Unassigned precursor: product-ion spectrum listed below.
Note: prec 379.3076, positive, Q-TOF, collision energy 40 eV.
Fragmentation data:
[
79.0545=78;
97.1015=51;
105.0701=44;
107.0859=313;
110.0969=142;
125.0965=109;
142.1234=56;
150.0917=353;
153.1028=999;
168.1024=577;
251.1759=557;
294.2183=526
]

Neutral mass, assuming [M+H]+: 379.3076 - 1.0073 = 378.3003 Da.
10 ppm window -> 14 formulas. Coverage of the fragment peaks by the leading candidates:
C14H38N10S +0.4 ppm, 19%
C21H38N4O2 +2.2 ppm, 100%
C16H39ClN8 +4.5 ppm, 30%
C26H38N2 -8.4 ppm, 16%
C17H34N10 +9.3 ppm, 16%
Result: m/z 142.1234 explained (C8H16NO+, C21H38N4O2); not explained (C16H39ClN8).
Best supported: C21H38N4O2, mass error +2.2 ppm, RDBE 5.
Consistent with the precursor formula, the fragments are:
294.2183 C16H28N3O2+, loss of piperidine (C5H11N)
251.1759 C14H23N2O2+, loss of C7H16N2
168.1024 C9H14NO2+, loss of C12H25N3
153.1028 C8H13N2O+, loss of C13H26N2O
150.0917 C9H12NO+, loss of C12H27N3O
110.0969 C7H12N+, loss of C14H27N3O2
107.0859 C8H11+, loss of C13H28N4O2
The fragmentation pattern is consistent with C1CN(C)CCC1(CNC(=O)N1CC2CCC1C(CO)C2)N1CCCCC1, formula C21H38N4O2.
